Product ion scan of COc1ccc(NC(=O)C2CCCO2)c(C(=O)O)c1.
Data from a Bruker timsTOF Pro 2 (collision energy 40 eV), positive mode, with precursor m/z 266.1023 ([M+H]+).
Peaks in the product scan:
{150.0552 / 100, 122.0606 / 83, 71.0497 / 80, 187.0633 / 11, 159.0681 / 10, 202.0865 / 9, 95.0498 / 9, 162.0551 / 7, 120.0442 / 7, 176.0340 / 6, 178.0496 / 5, 107.0369 / 5}
